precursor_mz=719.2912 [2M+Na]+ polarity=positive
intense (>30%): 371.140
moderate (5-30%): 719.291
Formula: C18H24N2O3S
Fragments: 371.140 C18H24N2NaO3S+
Instrument: Bruker timsTOF Pro 2
Collision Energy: 20 eV
Ccs: 271.5
